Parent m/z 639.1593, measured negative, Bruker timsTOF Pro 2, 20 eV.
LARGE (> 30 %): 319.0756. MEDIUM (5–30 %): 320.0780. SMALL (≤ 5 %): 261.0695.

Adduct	[2M-H]-
Formula	C15H16N2O4S
Fragments	319.0756 C15H15N2O4S-
